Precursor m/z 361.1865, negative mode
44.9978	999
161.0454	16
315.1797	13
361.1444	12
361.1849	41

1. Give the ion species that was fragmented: [M+HCOO]-
2. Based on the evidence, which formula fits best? C16H28O6
3. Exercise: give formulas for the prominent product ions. 44.9978 CHO2-
4. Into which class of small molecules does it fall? Fatty acyl glycosides
5. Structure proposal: C=CC(C)(CCC=C(C)C)OC1OC(CO)C(O)C(O)C1O
6. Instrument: Orbitrap ID-X
7. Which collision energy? 15% (normalized)
